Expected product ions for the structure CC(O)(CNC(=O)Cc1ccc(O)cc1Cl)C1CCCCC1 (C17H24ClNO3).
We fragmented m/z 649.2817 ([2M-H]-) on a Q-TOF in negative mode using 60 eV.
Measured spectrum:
{"mz_values": [288.161,141.011,162.056,121.029], "intensity_values": [100.0,17.7,9.3,3.2]}
